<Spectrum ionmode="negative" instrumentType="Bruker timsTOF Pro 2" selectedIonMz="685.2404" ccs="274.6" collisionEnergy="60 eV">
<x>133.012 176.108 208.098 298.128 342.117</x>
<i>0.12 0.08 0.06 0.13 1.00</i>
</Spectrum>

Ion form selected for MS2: [2M-H]-. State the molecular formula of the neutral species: C19H21NO3S. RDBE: 10. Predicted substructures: carboxylic acid; amide; benzene ring; thiophene. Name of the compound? 4-{[1-(1-benzothiophen-2-yl)ethyl]carbamoyl}bicyclo[2.2.1]heptane-1-carboxylic acid. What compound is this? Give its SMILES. CC(NC(=O)C12CCC(C(=O)O)(CC1)C2)c1cc2ccccc2s1.
